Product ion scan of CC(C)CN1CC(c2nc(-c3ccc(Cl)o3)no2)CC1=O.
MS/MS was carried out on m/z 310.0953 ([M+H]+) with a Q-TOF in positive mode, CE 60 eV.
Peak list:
<pre>
'84.0451' '1.00' "C4H6NO+"
'86.0971' '0.04' "C5H12N+"
'87.9959' '0.08'
'98.0608' '0.09' "C5H8NO+"
'115.0063' '0.11'
'119.0608' '0.03' "C7H7N2+"
'127.0055' '0.02' "C5H4ClN2+"
'140.1074' '0.04' "C8H14NO+"
</pre>
Collision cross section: 175.5
